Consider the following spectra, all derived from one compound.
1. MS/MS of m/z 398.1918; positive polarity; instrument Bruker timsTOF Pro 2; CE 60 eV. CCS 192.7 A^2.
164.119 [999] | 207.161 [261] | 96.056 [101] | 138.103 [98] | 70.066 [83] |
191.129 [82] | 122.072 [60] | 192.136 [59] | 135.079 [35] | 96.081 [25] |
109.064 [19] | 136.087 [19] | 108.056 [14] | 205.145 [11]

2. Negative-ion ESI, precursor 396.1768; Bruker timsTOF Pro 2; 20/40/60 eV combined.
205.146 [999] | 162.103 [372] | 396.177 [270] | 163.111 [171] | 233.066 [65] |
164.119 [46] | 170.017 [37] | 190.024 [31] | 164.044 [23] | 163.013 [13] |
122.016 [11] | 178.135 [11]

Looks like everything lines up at 397.1845 from 398.1918 as [M+H]+; 397.1841 from 396.1768 as [M-H]- neutral.
- Deduce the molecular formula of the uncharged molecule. C17H22F3N7O
- Label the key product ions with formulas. from the [M-H]- precursor, 233.066 C8H8F3N4O-; 205.146 C11H17N4-; 170.017 C6H2F2N3O-; 164.119 C9H14N3-; 162.103 C9H12N3-
- Structure, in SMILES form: CC1c2nnc(C3CCCC3)n2CCN1C(=O)Nc1cnn(CC(F)(F)F)c1
